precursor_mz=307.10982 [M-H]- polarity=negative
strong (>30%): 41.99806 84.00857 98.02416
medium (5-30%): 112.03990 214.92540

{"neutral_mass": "308.1172", "formula": "C15H17FN2O4", "fragments": "98.02416 C4H4NO2-, 84.00857 C3H2NO2-, 41.99806 CNO-", "diagnostic_ions": "41.99806 = cyanate", "smiles": "COC(CNC(=O)CN1C(=O)CCC1=O)c1cccc(F)c1", "instrument": "Orbitrap ID-X", "collision_energy": "60% (normalized)"}
